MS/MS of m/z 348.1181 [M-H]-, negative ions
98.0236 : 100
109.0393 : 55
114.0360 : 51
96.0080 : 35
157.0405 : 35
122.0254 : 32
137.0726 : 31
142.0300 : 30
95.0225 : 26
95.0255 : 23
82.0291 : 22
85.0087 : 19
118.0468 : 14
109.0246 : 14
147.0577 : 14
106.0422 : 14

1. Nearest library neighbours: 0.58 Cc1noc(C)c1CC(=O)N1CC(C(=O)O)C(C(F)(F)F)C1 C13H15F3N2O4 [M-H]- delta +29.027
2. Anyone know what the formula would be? C14H18F3N3O4
3. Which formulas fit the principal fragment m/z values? 118.0468 C5H6F2N-, 109.0393 C5H5N2O-, 98.0236 C4H4NO2-, 96.0080 C4H2NO2-, 95.0255 C4H3N2O-, 82.0291 C4H4NO-
4. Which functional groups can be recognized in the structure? carboxylic acid; amide; pyrrolidine; trifluoromethyl
5. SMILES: CC(C)c1noc(CCC(=O)N2CC(C(=O)O)C(C(F)(F)F)C2)n1
6. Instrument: Bruker timsTOF Pro 2
7. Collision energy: 60 eV
8. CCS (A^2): 180.8
